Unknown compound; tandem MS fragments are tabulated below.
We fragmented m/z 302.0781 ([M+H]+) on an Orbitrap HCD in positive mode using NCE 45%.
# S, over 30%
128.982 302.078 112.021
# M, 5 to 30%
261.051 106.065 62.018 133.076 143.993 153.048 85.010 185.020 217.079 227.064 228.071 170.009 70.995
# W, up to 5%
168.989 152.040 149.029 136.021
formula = C15H15N3S2
smiles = Cc1ccc(Nc2nc(-c3sc(C)nc3C)cs2)cc1
